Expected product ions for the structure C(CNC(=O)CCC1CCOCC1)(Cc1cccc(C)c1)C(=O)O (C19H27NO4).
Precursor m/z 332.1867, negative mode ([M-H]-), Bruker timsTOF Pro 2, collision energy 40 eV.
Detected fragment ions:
156.1029 : 100, 192.1029 : 46, 95.0870 : 13, 131.0856 : 13, 126.0925 : 11, 138.0927 : 7, 163.0754 : 6
